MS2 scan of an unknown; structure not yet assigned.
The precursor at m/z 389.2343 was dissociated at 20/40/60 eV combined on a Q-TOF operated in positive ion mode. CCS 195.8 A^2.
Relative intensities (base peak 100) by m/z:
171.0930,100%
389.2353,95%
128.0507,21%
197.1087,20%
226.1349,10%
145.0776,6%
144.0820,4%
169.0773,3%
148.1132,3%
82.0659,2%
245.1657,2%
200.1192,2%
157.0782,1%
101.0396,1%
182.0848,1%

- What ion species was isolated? [M+H]+
- Formula: C24H28N4O
- Detected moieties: amide, tertiary amine, aniline nitrogen, benzene ring, pyridine, piperazine
- Annotated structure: Cc1cc(C)c(NC(=O)CN2CCN(c3ccc4ccccc4n3)CC2)c(C)c1
- Compound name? 2-[4-(quinolin-2-yl)piperazin-1-yl]-N-(2,4,6-trimethylphenyl)acetamide
